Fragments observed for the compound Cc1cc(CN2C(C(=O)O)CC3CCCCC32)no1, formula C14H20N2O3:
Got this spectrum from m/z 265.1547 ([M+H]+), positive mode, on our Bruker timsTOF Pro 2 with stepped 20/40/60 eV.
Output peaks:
  219.150,100
  265.155,64
  182.118,40
  136.113,13
  139.087,12
  81.071,11
  79.055,7
  109.102,7
Ion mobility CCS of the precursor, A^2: 159.1
